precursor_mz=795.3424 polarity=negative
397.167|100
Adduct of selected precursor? [2M-H]-
Assigned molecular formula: C24H22N4O2
Peak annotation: 397.167 C24H21N4O2-
How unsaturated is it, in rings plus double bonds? 16
Which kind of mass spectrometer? Bruker timsTOF Pro 2
CE: 20 eV
Collision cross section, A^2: 281.6
